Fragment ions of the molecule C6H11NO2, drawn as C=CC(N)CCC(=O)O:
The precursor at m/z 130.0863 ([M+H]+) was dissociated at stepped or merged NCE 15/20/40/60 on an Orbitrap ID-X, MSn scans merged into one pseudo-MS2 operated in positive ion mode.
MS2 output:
intense (over 30%):
71.049; 113.059
moderate (5 to 30%):
41.038; 53.038; 65.038; 67.054
faint (up to 5%):
43.018; 43.054; 95.049; 130.086
